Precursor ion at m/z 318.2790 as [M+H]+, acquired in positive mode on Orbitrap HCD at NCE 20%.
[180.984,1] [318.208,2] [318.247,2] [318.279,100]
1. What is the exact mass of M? 317.2719
2. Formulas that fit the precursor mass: C21H35NO (-0.4 ppm), C18H36FNO2 (-4.0 ppm), C14H32FN7 (+4.4 ppm)
3. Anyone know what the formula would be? C21H35NO
